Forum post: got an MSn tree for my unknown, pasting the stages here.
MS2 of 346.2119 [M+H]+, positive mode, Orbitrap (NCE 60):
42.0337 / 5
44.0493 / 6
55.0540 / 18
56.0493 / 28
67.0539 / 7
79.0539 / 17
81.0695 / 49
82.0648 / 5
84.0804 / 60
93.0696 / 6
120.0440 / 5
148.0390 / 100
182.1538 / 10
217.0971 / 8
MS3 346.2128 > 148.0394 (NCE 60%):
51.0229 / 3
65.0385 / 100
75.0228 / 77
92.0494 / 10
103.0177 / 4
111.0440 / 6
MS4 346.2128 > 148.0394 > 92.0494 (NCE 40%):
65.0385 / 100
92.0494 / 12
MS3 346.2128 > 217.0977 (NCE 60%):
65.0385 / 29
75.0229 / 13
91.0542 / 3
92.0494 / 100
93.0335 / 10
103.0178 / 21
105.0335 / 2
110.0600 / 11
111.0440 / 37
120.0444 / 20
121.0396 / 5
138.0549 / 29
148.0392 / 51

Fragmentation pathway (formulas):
C19H28N3O3+ -(C11H22N2O)-> C8H6NO2+ -(C2O2)-> C6H6N+
C19H28N3O3+ -(C7H15NO)-> C12H13N2O2+
Formula: C19H27N3O3
Smiles: NC(=O)c1cccc(C(=O)NC2CCN(C3CCCCC3O)CC2)c1
